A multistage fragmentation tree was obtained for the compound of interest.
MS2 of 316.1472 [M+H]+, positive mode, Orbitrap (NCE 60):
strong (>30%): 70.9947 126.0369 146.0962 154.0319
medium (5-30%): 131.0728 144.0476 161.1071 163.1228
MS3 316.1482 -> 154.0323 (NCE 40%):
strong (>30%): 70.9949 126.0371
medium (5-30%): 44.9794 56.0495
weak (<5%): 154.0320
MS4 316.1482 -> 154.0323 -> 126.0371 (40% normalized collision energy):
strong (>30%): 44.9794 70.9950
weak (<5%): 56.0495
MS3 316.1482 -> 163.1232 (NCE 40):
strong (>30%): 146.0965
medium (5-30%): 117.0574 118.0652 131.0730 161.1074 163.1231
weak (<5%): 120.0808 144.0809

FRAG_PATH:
C17H22N3OS+ -(C10H14N2)-> C7H8NOS+ -(CO)-> C6H8NS+
C17H22N3OS+ -(C7H7NOS)-> C10H15N2+
Question: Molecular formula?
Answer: C17H21N3OS
Question: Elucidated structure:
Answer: C1CC(c2ccccn2)CCN1C(=O)Cc1csc(CC)n1
